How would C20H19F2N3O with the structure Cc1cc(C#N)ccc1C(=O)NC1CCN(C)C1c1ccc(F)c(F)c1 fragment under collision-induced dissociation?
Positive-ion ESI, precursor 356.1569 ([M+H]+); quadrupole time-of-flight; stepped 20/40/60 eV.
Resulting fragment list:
abundant (30-100%) | 116.050; 144.045; 196.094; 356.158
less abundant (5-30%) | 89.039; 127.036; 153.050
low abundance (0-5%) | 133.045; 164.044; 165.052; 181.071; 182.078; 194.078
